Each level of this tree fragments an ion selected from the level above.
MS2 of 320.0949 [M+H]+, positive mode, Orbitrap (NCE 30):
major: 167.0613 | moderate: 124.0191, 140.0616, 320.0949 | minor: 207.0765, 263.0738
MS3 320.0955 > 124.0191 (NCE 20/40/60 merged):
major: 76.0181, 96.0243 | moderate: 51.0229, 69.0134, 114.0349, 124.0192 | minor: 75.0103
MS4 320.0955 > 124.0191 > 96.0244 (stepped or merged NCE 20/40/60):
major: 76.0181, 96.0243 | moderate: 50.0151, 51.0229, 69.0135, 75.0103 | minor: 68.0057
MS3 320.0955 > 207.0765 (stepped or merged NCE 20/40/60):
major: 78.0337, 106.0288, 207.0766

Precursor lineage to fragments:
C14H12F2N5O2+ -(C8H9FN4O)-> C6H3FNO+ -(CO)-> C5H3FN+
Write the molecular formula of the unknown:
C14H11F2N5O2
What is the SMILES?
n1cc(F)cnc1N1CCN(C(=O)c2cncc(F)c2)CC1=O
Assigned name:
4-(5-Fluoropyridine-3-carbonyl)-1-(5-fluoropyrimidin-2-yl)piperazin-2-one
